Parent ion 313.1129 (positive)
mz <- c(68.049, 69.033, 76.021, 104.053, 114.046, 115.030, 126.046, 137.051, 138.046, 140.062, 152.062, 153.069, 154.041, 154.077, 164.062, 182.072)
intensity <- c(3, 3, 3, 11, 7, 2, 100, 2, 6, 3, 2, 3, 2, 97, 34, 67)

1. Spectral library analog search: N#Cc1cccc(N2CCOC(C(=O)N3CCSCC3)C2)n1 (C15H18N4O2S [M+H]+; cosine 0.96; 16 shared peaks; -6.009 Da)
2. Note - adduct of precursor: [M+H]+
3. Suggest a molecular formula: C13H17FN4O2S
4. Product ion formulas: 182.072 C8H9FN3O+, 164.062 C8H7FN3+, 154.077 C7H9FN3+, 138.046 C6H5FN3+, 126.046 C5H5FN3+, 114.046 C4H5FN3+, 104.053 C4H10NS+, 69.033 C4H5O+
5. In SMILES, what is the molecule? O=C(C1CN(c2ncc(F)cn2)CCO1)N1CCSCC1
6. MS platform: Orbitrap ID-X
7. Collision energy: NCE 60%
